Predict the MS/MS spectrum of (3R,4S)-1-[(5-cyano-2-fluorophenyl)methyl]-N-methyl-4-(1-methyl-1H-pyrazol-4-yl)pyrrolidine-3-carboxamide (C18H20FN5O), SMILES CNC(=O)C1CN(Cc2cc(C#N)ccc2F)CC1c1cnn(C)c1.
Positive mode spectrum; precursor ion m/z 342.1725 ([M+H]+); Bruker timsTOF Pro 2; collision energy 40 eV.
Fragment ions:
95.0604 284
107.0289 39
121.0766 165
123.0786 39
133.0768 43
134.0403 999
135.0917 40
148.0876 95
149.0712 236
149.0947 88
163.0667 63
180.1132 50
201.0824 37
257.1209 216
283.1354 110
311.1310 84
